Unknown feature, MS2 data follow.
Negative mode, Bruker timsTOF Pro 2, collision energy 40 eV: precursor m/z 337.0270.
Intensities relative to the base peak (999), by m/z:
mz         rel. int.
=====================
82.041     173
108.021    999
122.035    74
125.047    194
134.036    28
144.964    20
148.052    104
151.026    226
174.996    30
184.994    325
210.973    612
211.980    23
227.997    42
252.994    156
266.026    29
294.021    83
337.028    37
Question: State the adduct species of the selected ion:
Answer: [M-H]-
Question: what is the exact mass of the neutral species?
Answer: 338.0337
Question: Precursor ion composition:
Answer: C14H11Cl2N4O2-
Question: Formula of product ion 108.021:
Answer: C4H2N3O-
Question: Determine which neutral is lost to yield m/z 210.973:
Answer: C4H6N4O
Question: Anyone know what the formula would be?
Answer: C14H12Cl2N4O2
Question: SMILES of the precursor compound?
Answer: NC(=O)c1cc(NC(=O)C2CC2c2cc(Cl)cc(Cl)c2)[nH]n1
